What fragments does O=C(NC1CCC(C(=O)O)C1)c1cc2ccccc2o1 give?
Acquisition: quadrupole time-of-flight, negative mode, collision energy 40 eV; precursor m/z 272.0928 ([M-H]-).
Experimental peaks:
111.045 (7%) / 117.035 (100%) / 154.051 (9%)
CCS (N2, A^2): 168.5
